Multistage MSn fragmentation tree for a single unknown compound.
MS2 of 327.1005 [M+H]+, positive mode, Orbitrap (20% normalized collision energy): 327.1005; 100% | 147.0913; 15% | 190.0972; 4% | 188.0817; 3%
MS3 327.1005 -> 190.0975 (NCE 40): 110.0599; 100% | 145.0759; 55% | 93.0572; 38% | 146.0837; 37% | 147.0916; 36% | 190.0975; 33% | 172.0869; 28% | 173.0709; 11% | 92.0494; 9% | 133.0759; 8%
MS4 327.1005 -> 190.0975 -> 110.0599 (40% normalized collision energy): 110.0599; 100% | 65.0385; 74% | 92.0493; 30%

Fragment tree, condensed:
C17H16ClN4O+ -(C7H4ClN)-> C10H12N3O+
formula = C17H15ClN4O
smiles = Cc1ccc2nc(C)c(C(=O)NN=Cc3cccc(Cl)c3)n2c1
name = N'-(3-chlorobenzylidene)-2,6-dimethylimidazo[1,2-a]pyridine-3-carbohydrazide
